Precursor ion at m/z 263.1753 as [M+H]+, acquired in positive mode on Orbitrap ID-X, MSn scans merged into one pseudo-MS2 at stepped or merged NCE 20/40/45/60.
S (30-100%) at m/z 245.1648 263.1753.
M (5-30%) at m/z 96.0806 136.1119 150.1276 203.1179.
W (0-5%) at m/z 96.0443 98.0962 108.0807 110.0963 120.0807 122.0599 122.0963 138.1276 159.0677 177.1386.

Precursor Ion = C15H23N2O2+
Fragments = 245.1648 C15H21N2O+, 203.1179 C12H15N2O+, 177.1386 C11H17N2+, 150.1276 C10H16N+, 138.1276 C9H16N+, 136.1119 C9H14N+, 98.0962 C6H12N+, 96.0806 C6H10N+
Neutral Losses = H2O (water) to 245.1648
Formula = C15H22N2O2
Class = Alkaloids and derivatives > Lupin alkaloids > Matrine alkaloids
Np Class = Alkaloids / Lysine alkaloids
Groups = lactam; piperidine
Smiles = O=C1C=CCC2C3CCC[N+]4([O-])CCCC(CN12)C34
Name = Oxysophocarpine
Main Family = Fabaceae
